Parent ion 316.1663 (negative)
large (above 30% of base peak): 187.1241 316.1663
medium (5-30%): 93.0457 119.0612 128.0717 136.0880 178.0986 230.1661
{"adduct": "[M-H]-", "neutral_mass": "317.1739", "candidate_formulas": "C17H23N3O3 (-1.2 ppm), C12H23F4N3O2 (+3.0 ppm), C10H23N9OS (-3.3 ppm); 14 CHNOPSFCl formulas within 5 ppm", "formula": "C17H23N3O3", "precursor_ion": "C17H22N3O3-", "fragments": "230.1661 C14H20N3-, 187.1241 C12H15N2-, 178.0986 C9H12N3O-, 136.0880 C7H10N3-, 93.0457 C5H5N2-", "groups": "carboxylic acid, amide, pyridine, piperazine", "smiles": "CC(=O)N1CCN(c2cccc(C(=O)O)n2)CC12CCCCC2", "instrument": "Orbitrap ID-X, MSn scans merged into one pseudo-MS2", "collision_energy": "merged NCE 20/30/40/60"}
